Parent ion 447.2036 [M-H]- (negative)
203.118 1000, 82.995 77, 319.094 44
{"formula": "C25H28N4O4", "smiles": "COc1ccccc1-c1noc(CCCC(=O)Nc2ccc(C(=O)N3CCCCC3)cc2)n1", "instrument": "Orbitrap ID-X", "collision_energy": "NCE 60"}
